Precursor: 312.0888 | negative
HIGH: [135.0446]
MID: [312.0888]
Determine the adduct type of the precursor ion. [M-H]-. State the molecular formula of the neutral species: C17H15NO5. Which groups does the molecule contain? ester, amide, benzene ring. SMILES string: Cc1ccccc1C(=O)OCC(=O)Nc1ccc2c(c1)OCO2. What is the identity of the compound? [(2H-1,3-benzodioxol-5-yl)carbamoyl]methyl 2-methylbenzoate. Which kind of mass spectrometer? Orbitrap ID-X. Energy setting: 20% (normalized).
